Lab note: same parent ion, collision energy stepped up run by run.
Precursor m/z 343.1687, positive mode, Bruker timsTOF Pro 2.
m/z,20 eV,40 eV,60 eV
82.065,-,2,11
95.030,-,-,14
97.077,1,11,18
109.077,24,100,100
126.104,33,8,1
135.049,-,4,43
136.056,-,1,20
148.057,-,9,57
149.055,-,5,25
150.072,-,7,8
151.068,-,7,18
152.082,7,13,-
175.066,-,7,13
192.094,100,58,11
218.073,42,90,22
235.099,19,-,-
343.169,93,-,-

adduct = [M+H]+
formula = C17H19FN6O
smiles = Cc1cc(NC(=O)NCCc2ccnn2C)nn1-c1cccc(F)c1
